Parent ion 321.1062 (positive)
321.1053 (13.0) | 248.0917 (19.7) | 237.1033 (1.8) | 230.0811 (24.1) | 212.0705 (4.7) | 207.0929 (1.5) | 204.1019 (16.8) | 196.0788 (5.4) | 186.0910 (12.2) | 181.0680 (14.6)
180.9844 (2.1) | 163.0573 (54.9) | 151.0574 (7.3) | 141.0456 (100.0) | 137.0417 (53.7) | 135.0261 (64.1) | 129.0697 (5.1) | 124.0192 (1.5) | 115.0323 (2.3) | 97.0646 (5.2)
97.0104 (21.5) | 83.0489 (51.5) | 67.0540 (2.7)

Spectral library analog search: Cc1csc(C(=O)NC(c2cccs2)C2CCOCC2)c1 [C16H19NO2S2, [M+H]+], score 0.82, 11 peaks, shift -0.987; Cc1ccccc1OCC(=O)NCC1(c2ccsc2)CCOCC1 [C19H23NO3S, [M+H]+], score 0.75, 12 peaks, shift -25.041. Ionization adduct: [M+H]+. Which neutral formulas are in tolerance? C11H18ClFN6S (+0.9 ppm), C16H17FN2O2S (-1.7 ppm), C11H12N8O4 (+2.4 ppm), C17H21O2PS (-3.3 ppm), C12H20ClF3O4 (-4.1 ppm); 34 CHNOPSFCl formulas within 5 ppm. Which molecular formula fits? C16H17FN2O2S. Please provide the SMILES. O=C(NC(c1cccs1)C1CCOCC1)c1cncc(F)c1. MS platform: Orbitrap ID-X. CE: 30% (normalized).
